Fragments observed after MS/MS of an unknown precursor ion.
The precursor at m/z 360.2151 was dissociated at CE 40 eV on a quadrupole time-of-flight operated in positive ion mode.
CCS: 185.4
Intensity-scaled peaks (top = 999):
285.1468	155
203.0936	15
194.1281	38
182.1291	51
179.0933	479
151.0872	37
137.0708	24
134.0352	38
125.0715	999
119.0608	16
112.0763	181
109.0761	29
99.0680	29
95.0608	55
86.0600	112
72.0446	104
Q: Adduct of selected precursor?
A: [M+H]+
Q: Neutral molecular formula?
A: C17H25N7O2
Q: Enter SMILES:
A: CN(C)C(=O)c1ccc(NCC2OCCN(C)C2c2ccnn2C)nn1
